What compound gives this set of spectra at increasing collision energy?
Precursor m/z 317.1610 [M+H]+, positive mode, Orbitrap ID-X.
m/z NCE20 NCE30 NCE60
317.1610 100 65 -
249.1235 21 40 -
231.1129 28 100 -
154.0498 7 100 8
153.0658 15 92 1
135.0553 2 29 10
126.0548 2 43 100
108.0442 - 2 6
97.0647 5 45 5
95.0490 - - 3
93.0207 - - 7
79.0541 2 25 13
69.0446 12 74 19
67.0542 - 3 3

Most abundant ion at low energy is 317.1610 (C16H21N4O3+); at high energy it is 126.0548 (C6H8NO2+).
1. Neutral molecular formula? C16H20N4O3
2. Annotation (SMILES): COc1cccc(C(=O)NC2CC(Cn3ccnc3)CC2O)n1
